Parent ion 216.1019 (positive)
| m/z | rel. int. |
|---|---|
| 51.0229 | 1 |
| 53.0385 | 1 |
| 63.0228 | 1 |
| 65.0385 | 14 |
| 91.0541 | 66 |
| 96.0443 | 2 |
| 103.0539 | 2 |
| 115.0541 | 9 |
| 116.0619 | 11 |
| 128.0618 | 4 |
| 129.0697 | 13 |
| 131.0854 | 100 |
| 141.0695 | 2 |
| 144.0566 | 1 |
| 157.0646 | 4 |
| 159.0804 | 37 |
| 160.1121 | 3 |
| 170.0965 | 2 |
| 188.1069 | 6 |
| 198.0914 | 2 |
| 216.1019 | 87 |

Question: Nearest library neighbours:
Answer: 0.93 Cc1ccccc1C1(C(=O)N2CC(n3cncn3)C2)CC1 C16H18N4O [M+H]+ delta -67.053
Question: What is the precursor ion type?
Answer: [M+H-H2O]+
Question: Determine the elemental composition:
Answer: C13H15NO3
Question: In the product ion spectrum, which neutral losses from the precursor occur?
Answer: CO (carbon monoxide) to 188.1069
Question: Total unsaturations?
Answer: 7
Question: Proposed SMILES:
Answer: CN1CCC(Cc2ccccc2)(C(=O)O)C1=O
Question: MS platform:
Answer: Orbitrap ID-X, MSn scans merged into one pseudo-MS2
Question: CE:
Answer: merged NCE 20/30/40/60
